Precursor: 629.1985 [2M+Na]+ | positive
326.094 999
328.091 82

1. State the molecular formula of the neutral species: C15H17N3O2S
2. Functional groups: lactam; thioether; benzene ring
3. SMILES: Cc1cccc(CSc2nnc(CN3CCCC3=O)o2)c1
4. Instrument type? Bruker timsTOF Pro 2
5. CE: 40 eV
6. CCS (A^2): 239.0
